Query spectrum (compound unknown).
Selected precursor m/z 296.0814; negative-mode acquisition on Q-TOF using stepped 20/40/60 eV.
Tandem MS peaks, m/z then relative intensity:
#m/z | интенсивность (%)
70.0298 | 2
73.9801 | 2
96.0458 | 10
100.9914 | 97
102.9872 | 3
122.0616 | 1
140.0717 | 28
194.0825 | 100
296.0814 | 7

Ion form [M-H]-; neutral M computed as 296.0814 + 1.0073 = 297.0887.
Taking C13H16ClN3O3 from the 37 candidates at 10 ppm (+2.2 ppm error, RDBE 7).
The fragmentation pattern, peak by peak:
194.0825 C10H12NO3-, loss of C3H3ClN2
140.0717 C7H10NO2-, loss of C6H5ClN2O
100.9914 C3H2ClN2-, loss of C10H13NO3
96.0458 C5H6NO-, loss of C8H9ClN2O2
Observed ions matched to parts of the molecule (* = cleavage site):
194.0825 *CCC(=O)N1C2CCC1C(C(=O)O)C2
140.0717 *N1C2CCC1C(C(=O)O)C2
100.9914 *n1cc(Cl)cn1
Result: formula C13H16ClN3O3, SMILES c1(Cl)cnn(CCC(=O)N2C3CCC2C(C(=O)O)C3)c1
